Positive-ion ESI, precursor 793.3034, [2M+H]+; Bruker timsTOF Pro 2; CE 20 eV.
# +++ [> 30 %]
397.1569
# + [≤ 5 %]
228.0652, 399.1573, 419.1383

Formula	C22H21FN2O4
Fragments	228.0652 C13H10NO3+
Groups	amide, benzene ring, furan, aryl fluoride
Smiles	CCCOc1cc(F)ccc1NC(=O)c1ccc(C)c(NC(=O)c2ccco2)c1
Name	N-{5-[(4-fluoro-2-propoxyphenyl)carbamoyl]-2-methylphenyl}furan-2-carboxamide
